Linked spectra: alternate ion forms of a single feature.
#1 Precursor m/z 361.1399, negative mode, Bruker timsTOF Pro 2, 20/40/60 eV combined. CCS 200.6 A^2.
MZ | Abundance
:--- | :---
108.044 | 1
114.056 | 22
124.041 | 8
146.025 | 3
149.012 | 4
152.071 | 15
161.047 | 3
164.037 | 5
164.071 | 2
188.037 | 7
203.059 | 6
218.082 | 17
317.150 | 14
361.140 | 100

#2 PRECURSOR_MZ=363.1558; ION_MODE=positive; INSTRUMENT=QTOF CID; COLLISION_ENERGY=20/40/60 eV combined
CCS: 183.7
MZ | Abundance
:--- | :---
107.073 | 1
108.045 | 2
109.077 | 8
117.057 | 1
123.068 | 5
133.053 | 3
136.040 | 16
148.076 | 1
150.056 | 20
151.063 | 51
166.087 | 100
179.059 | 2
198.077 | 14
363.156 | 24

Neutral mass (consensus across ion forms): 362.1472 from 361.1399 as [M-H]-, 362.1485 from 363.1558 as [M+H]+
Composition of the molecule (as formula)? C18H22N2O6
Determine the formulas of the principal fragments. from the [M+H]+ precursor, 198.077 C9H12NO4+; 166.087 C9H12NO2+; 151.063 C8H9NO2+; 150.056 C8H8NO2+; 136.040 C7H6NO2+
Propose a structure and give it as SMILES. COc1ccc(N2CC(C(=O)N3CCCC3C(=O)O)CC2=O)c(OC)c1
